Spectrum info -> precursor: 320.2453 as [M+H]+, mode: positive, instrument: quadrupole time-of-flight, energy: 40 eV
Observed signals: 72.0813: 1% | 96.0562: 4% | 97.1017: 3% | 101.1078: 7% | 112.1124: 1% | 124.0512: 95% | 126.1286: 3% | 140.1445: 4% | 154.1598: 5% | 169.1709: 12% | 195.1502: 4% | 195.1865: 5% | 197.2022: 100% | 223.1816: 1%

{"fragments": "197.2022 C12H25N2+; 169.1709 C10H21N2+; 154.1598 C10H20N+; 124.0512 C5H6N3O+; 101.1078 C5H13N2+", "formula": "C17H29N5O", "groups": "tertiary amine, urea, pyrazole", "smiles": "Cn1ccc(NC(=O)N2CCCN(CC3CCCCC3)CC2)n1", "name": "4-(cyclohexylmethyl)-N-(1-methyl-1H-pyrazol-3-yl)-1,4-diazepane-1-carboxamide"}
